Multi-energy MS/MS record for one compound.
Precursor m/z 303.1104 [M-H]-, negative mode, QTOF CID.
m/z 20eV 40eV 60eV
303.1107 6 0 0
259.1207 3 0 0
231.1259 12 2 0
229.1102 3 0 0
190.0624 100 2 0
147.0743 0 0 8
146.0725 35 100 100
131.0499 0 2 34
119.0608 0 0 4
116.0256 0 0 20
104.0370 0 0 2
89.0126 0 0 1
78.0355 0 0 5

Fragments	231.1259 C12H15N4O-; 146.0725 C8H8N3-
Formula	C14H16N4O4
Smiles	Cc1cc(C(=O)N2CCOCC2C(=O)O)c2cnn(C)c2n1
